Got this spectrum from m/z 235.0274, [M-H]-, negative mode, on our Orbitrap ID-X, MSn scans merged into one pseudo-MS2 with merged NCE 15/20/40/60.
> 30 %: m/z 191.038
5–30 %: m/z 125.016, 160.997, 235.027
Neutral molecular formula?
C11H9ClN2O2
Any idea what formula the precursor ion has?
C11H8ClN2O2-
Parent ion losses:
CO2 (carbon dioxide) to 191.038
Please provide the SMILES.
O=C(O)c1cnn(Cc2cccc(Cl)c2)c1
